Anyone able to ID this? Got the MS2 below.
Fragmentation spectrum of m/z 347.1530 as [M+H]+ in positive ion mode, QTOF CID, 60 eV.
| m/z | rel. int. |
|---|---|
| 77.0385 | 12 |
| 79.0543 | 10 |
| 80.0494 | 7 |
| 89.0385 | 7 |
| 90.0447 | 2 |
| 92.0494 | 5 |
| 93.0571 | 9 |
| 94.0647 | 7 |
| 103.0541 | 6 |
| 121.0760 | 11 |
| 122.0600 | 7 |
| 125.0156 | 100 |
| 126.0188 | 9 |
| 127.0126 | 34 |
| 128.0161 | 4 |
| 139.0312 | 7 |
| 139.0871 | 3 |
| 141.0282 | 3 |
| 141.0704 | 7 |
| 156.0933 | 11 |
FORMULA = C19H23ClN2O2
SMILES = CC(C)(CC(=O)NCc1cccc(CO)n1)Cc1ccc(Cl)cc1
